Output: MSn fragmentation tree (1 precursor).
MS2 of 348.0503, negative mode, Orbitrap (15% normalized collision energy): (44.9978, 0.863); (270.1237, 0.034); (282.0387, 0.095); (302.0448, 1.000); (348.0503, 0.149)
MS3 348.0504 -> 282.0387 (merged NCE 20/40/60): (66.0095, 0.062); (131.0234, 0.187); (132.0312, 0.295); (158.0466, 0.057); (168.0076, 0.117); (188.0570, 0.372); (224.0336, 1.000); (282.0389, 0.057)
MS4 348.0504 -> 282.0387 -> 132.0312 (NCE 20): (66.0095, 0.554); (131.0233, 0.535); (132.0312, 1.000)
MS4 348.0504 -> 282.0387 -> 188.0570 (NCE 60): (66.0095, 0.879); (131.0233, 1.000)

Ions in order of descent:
C11H12ClFN5O5- -(CH3FO2)-> C10H9ClN5O3- -(C5H7ClO3)-> C5H2N5-
C11H12ClFN5O5- -(CH3FO2)-> C10H9ClN5O3- -(C2H3ClO2)-> C8H6N5O-
ADDUCT: [M+HCOO]-
FORMULA: C10H11ClFN5O3
CLASS: Purine nucleosides / Purine 2-deoxyribonucleosides
SMILES: Nc1nc(Cl)nc2c1ncn2C1OC(CO)C(O)C1F
NAME: Clofarabine
